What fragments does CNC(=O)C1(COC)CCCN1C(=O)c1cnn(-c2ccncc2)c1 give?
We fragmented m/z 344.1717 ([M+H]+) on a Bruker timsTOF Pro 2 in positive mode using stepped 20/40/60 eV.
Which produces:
intense [over 30%]: 172.051 344.172
moderate [5 to 30%]: 79.042 114.092 118.053 144.056 145.040 145.064
Collision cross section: 191.0
